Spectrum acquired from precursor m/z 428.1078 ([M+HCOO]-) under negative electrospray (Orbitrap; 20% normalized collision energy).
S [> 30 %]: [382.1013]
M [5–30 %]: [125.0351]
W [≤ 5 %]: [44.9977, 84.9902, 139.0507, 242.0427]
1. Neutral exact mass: 383.1093
2. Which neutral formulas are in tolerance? C17H16F3N3O4 (+0.8 ppm), C10H16F3N9O2S (-1.0 ppm), C12H26Cl2F2N3O2P (-3.1 ppm), C21H22NO2PS (-3.4 ppm), C11H17F3N7O3P (+3.5 ppm); 70 CHNOPSFCl formulas within 5 ppm
3. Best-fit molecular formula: C17H16F3N3O4
4. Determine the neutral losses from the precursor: CH2O2 (formic acid from the adduct) to 382.1013
5. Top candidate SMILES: COC(=O)c1cnn(CC(=O)NC2(c3ccc(OC(F)(F)F)cc3)CC2)c1
